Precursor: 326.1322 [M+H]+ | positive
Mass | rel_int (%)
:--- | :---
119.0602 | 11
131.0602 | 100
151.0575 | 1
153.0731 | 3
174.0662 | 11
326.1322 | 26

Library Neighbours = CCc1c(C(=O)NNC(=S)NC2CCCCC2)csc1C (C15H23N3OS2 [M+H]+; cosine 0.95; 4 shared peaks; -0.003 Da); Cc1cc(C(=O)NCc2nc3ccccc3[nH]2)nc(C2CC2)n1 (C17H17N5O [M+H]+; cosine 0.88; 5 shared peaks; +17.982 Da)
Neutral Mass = 325.1249
Candidate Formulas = C18H19N3OS (+0.1 ppm), C15H17F2N3O3 (+3.5 ppm), C9H19F4N3O5 (-3.6 ppm); 23 CHNOPSFCl formulas within 5 ppm
Formula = C18H19N3OS
Groups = amide; pyridine; thiophene; pyrazole
Smiles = C1CCCC1(C(=O)NCc1cnn2ccccc12)c1cccs1
Instrument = Orbitrap ID-X
Collision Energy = NCE 20
